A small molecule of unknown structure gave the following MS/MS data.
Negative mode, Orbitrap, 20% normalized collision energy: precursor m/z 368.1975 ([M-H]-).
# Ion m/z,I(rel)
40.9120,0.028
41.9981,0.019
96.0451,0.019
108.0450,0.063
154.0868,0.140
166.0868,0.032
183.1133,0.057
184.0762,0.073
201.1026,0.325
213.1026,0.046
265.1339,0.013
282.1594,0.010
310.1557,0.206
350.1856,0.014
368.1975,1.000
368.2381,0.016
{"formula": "C21H27N3O3", "smiles": "c1ccc2c(CC(=O)N3CCC4(CC3)NC(=O)C(CC)O4)c[nH]c2c1CC"}
